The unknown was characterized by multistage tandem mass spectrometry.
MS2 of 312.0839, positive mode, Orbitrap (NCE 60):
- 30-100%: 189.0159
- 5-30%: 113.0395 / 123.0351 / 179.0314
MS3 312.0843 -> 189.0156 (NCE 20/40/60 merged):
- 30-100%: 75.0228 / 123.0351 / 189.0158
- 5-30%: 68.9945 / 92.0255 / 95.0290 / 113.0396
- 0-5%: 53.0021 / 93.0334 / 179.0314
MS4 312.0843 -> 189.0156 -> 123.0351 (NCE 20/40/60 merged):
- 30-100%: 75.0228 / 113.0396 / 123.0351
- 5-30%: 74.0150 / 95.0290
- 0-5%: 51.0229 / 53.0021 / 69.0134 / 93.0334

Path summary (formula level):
C15H13F3NO3+ -(C7H9NO)-> C8H4F3O2+
Q: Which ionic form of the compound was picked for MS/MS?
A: [M+H-H2O]+
Q: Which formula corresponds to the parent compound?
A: C15H14F3NO4
Q: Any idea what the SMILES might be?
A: CC(O)(CNC(=O)c1ccc(OC(F)(F)F)cc1)c1ccco1
